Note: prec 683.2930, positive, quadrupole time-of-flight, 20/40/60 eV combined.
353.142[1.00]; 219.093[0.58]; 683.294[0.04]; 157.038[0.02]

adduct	[2M+Na]+
formula	C17H22N4OS
fragments	353.142 C17H22N4NaOS+; 219.093 C10H16N2NaS+
smiles	Cc1nc2c(s1)CCCC2CN(C)C(=O)Nc1cnccc1C
